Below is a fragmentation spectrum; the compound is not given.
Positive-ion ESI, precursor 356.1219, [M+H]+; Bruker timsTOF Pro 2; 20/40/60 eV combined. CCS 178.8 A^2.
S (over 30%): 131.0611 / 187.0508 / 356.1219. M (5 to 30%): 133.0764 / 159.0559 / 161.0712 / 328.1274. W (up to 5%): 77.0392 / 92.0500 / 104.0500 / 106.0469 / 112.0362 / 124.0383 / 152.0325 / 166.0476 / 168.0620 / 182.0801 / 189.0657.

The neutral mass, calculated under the [M+H]+ assumption, is 356.1219 - 1.0073 = 355.1146 Da.
Accurate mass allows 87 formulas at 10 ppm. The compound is C16H16F3N3O3 (+0.7 ppm, 9 rings plus double bonds).
Given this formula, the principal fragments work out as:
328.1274 C15H17F3N3O2+, loss of carbon monoxide (CO)
189.0657 C10H9N2O2+, loss of C6H8F3NO
166.0476 C6H7F3NO+, loss of C10H10N2O2
161.0712 C9H9N2O+, loss of C7H8F3NO2
152.0325 C5H5F3NO+, loss of C11H12N2O2
133.0764 C8H9N2+, loss of C8H8F3NO3
These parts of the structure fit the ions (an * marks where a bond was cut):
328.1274 *CN(C(=O)Cn1c(=O)cnc2ccccc21)C(C(*)C)C(F)(F)F
189.0657 *C(=O)Cn1c(=O)cnc2ccccc21
166.0476 *N1CCOC(C)C1C(F)(F)F
161.0712 *Cn1c(=O)cnc2ccccc21
Formula C16H16F3N3O3 - structure c1cccc2c1ncc(=O)n2CC(=O)N1CCOC(C)C1C(F)(F)F.
